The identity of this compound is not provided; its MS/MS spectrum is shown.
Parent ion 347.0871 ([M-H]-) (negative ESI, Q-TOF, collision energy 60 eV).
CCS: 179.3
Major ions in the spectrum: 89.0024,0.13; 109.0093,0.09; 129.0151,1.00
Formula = C14H18F2N2O4S
Name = N-[2-(2,4-difluorophenoxy)ethyl]-3-methanesulfonylpyrrolidine-1-carboxamide
Smiles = CS(=O)(=O)C1CCN(C(=O)NCCOc2ccc(F)cc2F)C1
